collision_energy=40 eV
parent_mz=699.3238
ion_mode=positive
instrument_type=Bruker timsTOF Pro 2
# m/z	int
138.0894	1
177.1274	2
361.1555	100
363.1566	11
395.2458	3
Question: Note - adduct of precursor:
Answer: [2M+Na]+
Question: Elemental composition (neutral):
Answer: C17H26N2O3S
Question: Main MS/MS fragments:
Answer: 361.1555 C17H26N2NaO3S+
Question: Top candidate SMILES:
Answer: c1cc(NC(=O)C(C)(C)C)cc(S(=O)(=O)N2CCCCC2)c1C
